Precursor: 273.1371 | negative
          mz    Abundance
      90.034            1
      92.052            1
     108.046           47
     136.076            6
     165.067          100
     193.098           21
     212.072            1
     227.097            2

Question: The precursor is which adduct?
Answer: [M-H]-
Question: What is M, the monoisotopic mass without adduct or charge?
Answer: 274.1430
Question: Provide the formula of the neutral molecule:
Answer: C14H18N4O2
Question: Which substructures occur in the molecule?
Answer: amide; pyridine; imidazole
Question: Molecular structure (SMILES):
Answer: CCOc1nc(C)ccc1C(=O)N(C)Cc1c[nH]cn1
Question: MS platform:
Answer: Bruker timsTOF Pro 2
Question: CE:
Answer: 20/40/60 eV combined
Question: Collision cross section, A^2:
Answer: 170.6
